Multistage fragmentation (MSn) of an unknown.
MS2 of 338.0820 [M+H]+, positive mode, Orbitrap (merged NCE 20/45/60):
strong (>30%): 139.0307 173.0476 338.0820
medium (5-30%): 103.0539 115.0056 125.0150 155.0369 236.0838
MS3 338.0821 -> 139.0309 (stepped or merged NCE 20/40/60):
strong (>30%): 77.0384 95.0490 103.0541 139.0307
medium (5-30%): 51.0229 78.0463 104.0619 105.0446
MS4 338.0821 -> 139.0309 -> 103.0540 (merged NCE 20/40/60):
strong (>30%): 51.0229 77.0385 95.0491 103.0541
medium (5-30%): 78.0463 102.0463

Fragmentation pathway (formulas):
C16H18Cl2N3O+ -(C8H10ClN3O)-> C8H8Cl+ -(ClH)-> C8H7+
{"formula": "C16H17Cl2N3O", "smiles": "O=C(CCc1cccc(Cl)c1)N1CC(Cn2cc(Cl)cn2)C1"}
